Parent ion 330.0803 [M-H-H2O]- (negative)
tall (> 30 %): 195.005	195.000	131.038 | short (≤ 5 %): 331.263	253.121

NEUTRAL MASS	349.0984
CANDIDATE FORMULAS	C17H19NO5S (-0.7 ppm), C9H21ClFN5O4S (-1.5 ppm), C16H17FN3O3P (-2.9 ppm), C10H16F5N5OS (-4.1 ppm), C19H21Cl2NO (-5.4 ppm); 88 CHNOPSFCl formulas within 10 ppm
FORMULA	C17H19NO5S
SMILES	c1cc(CCOC)ccc1S(=O)(=O)Nc1cccc(C)c1C(=O)O
INSTRUMENT	Bruker timsTOF Pro 2
COLLISION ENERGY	20 eV
CCS	181.6
